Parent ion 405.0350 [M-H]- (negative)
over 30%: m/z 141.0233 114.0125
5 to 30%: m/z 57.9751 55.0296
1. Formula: C18H16Cl2N4OS
2. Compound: N-({5-[(3,4-dichlorobenzyl)sulfanyl]-4-methyl-4H-1,2,4-triazol-3-yl}methyl)benzamide
3. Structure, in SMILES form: Cn1c(CNC(=O)c2ccccc2)nnc1SCc1ccc(Cl)c(Cl)c1
4. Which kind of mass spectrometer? Orbitrap ID-X
5. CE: NCE 60%
